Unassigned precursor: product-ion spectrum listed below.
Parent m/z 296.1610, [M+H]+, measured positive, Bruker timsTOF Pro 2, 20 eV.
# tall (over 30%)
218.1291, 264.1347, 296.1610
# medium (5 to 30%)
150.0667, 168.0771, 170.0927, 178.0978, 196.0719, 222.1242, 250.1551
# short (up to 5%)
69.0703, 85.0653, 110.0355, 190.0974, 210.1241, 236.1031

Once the [M+H]+ adduct is accounted for, M = 296.1610 - 1.0073 = 295.1537 Da.
A 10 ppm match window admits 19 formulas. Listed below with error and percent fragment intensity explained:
C14H21N3O4 +1.8 ppm, 100%
C12H26NO5P -3.8 ppm, 100%
C13H24F2NO2P +8.3 ppm, 97%
Parsimony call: C14H21N3O4 (+1.8 ppm, RDBE 6) beats C12H26NO5P, which covers the fragments equally but needs more heteroatom kinds.
Which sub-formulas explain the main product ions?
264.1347 C13H18N3O3+, loss of methanol (CH4O)
250.1551 C13H20N3O2+, loss of formic acid (or H2O + CO) (CH2O2)
222.1242 C11H16N3O2+, loss of C3H6O2 (methyl acetate or propionic acid)
218.1291 C12H16N3O+, loss of C2H6O3
196.0719 C8H10N3O3+, loss of C6H12O
178.0978 C9H12N3O+, loss of C5H10O3
170.0927 C7H12N3O2+, loss of C7H10O2
168.0771 C7H10N3O2+, loss of C7H12O2
150.0667 C7H8N3O+, loss of C7H14O3
Here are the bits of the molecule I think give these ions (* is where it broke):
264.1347 *C1(CC(=O)Nc2cnn(C(C)(C)C(=O)O)c2)CCC1
250.1551 *C(C)(C)n1cc(NC(=O)CC2(OC)CCC2)cn1
218.1291 *C1(CC(=O)Nc2cnn(C(*)(C)C)c2)CCC1
196.0719 *C(=O)Nc1cnn(C(C)(C)C(=O)O)c1
Correct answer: COC1(CC(=O)Nc2cnn(C(C)(C)C(=O)O)c2)CCC1 with formula C14H21N3O4
